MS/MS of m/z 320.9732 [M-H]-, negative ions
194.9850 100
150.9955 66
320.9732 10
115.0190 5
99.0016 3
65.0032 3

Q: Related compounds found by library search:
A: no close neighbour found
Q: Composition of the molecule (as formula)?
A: C13H7ClN2O4S
Q: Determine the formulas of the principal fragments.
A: 194.9850 C9H4ClO3-, 150.9955 C8H4ClO-, 115.0190 C8H3O-
Q: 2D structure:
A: c1cc2oc(=O)c(C(=O)Nc3nccs3)c(O)c2cc1Cl
Q: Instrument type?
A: Orbitrap ID-X, MSn scans merged into one pseudo-MS2
Q: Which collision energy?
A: merged NCE 20/30/40/60
